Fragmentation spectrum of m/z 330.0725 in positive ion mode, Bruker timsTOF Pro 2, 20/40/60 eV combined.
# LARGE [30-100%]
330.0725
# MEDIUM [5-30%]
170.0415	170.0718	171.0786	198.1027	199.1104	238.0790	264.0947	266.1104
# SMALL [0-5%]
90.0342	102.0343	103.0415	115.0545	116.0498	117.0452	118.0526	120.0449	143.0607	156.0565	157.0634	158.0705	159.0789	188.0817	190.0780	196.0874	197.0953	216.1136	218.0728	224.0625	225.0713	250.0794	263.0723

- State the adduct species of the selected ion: [M+H]+
- Neutral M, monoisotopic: 329.0646
- Molecular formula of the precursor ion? C13H14F2N3O3S+
- Give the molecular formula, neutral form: C13H13F2N3O3S
- How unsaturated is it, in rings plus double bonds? 8
- Detected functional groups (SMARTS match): sulfone, benzene ring
- Suggested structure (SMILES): O=S1(=O)CCc2nnc(-c3cccc(OC(F)F)c3)n2CC1
- Assigned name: 3-[3-(difluoromethoxy)phenyl]-5H,6H,8H,9H-7lambda6-[1,2,4]triazolo[4,3-d][1,4]thiazepine-7,7-dione
